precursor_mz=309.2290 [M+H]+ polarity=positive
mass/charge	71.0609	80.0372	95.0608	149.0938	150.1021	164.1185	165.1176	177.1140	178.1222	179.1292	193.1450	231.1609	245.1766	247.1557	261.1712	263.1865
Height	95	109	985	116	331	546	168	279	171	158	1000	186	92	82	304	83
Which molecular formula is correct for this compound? C16H28N4O2
Main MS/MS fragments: 261.1712 C14H21N4O+; 193.1450 C10H17N4+; 177.1140 C9H13N4+; 164.1185 C9H14N3+; 150.1021 C8H12N3+
Structural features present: alcohol, methoxy, piperidine, pyrimidine
Best-matching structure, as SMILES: COC1(CO)CCN(c2cc(C(C)C)nc(N(C)C)n2)CC1
Which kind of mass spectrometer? Bruker timsTOF Pro 2
Which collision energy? 60 eV
Collision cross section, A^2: 180.9
